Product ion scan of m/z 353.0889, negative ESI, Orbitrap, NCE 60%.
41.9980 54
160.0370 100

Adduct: [M+Cl]-. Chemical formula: C14H17F3N2O3. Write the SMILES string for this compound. O=C(NCC1(O)CCOCC1)Nc1ccccc1C(F)(F)F.
